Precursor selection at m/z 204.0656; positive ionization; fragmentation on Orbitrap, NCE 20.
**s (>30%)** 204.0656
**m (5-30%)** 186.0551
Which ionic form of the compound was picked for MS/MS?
[M+H]+
Candidate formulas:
C11H9NO3 (+0.4 ppm), C9H11F2NS (+1.5 ppm), C6H12F3NOS (-4.2 ppm), C6H10ClN5O (+4.6 ppm)
Anyone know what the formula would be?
C11H9NO3
Assign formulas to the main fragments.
186.0551 C11H8NO2+
Can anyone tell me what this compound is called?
4-hydroxy-8-methylquinoline-3-carboxylic acid
Structure, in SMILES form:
c1(C(=O)O)c[nH]c2c(C)cccc2c1=O
